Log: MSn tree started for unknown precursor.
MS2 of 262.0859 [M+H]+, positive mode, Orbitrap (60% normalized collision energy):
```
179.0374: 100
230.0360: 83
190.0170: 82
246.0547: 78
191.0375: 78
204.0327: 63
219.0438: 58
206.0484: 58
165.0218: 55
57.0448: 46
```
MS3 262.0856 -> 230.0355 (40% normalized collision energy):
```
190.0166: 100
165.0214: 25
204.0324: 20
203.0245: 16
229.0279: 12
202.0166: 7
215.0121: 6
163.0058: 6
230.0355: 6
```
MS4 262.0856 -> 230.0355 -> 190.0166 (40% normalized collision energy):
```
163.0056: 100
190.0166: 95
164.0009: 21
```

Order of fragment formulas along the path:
C12H13ClN5+ -(CH6N)-> C11H7ClN4+ -(C2H2N)-> C9H5ClN3+
Formula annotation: C12H12ClN5
Proper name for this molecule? 4-(5-chloro-1-methyl-1H-1,3-benzodiazol-2-yl)-1-methyl-1H-pyrazol-5-amine
Structure, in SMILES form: Cn1ncc(-c2nc3cc(Cl)ccc3n2C)c1N
